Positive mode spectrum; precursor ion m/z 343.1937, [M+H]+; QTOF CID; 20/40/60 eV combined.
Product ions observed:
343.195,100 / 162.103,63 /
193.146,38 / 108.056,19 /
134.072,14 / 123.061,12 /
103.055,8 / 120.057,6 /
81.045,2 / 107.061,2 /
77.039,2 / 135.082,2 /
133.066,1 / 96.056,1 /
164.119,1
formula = C19H23FN4O
precursor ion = C19H24FN4O+
fragments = 123.061 C8H8F+; 108.056 C5H6N3+; 103.055 C8H7+
smiles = CC(C(=O)N(C)C1CCCN(c2cccnn2)C1)c1cccc(F)c1
